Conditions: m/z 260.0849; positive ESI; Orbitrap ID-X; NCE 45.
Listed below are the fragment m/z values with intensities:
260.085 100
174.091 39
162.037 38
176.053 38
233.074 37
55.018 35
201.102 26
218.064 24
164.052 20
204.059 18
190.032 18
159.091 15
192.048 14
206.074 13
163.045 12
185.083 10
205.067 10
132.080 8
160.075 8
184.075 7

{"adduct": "[M+H]+", "neutral_mass": "259.0779", "precursor_ion": "C13H14N3OS+", "formula": "C13H13N3OS", "rdbe": "9", "smiles": "C1(=O)CCc2cc(-c3csc(N)n3)ccc2N1C"}
